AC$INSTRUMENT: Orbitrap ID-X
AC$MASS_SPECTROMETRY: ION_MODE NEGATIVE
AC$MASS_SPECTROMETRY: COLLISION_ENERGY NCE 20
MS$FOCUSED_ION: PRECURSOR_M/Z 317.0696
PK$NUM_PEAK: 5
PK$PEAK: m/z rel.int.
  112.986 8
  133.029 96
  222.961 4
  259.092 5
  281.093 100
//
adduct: [M+Cl]-
candidate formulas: C16H14N2O3 (-0.9 ppm), C11H14F4N2O2 (+3.8 ppm), C9H11FN8O2 (+4.6 ppm), C13H15FN2O4 (-4.9 ppm); 18 CHNOPSFCl formulas within 5 ppm
formula: C16H14N2O3
smiles: NC(=O)c1cccc(NC(=O)C2COc3ccccc32)c1
